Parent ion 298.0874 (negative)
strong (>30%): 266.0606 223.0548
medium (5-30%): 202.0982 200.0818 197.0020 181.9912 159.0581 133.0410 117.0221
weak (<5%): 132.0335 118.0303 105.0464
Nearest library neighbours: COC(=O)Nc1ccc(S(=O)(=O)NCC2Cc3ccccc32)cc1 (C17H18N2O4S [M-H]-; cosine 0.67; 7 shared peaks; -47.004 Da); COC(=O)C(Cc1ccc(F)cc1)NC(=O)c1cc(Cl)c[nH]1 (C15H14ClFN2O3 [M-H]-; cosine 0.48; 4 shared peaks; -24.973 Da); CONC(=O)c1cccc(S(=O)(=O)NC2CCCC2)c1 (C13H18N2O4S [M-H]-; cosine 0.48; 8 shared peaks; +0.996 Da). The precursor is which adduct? [M-H]-. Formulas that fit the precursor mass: C13H13N7S (-2.1 ppm), C12H17N3O4S (+2.3 ppm), C11H20F2NO2PS (+8.8 ppm); 43 CHNOPSFCl formulas within 10 ppm. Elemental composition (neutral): C12H17N3O4S. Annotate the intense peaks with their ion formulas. 266.0606 C11H12N3O3S-; 223.0548 C10H11N2O2S-; 197.0020 C7H5N2O3S-. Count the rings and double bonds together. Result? 6. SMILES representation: COC(=O)Nc1ccc(S(=O)(=O)NC2CCNC2)cc1. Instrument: Bruker timsTOF Pro 2. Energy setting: 40 eV. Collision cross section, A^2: 170.0.
